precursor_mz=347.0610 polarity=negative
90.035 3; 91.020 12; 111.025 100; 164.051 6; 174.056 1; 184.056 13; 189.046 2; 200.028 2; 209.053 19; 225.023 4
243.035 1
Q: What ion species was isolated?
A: [M-H]-
Q: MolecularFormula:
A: C17H14ClFN2O3
Q: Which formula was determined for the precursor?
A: C17H13ClFN2O3-
Q: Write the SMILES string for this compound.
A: NC(=O)c1ccc(Cl)c(NC(=O)C2(Oc3ccccc3F)CC2)c1
Q: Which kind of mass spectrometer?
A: Bruker timsTOF Pro 2
Q: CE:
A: 60 eV
Q: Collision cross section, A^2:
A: 180.6
